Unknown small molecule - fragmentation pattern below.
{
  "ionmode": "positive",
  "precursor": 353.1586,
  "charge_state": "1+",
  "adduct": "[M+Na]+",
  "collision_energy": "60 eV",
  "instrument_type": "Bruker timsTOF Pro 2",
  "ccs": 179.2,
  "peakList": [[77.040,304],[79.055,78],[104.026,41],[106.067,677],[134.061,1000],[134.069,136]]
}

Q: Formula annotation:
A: C17H22N4O3
Q: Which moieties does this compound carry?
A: amide; alcohol; benzene ring
Q: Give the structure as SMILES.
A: Cn1cnnc1C1CC(O)C(CNC(=O)COc2ccccc2)C1
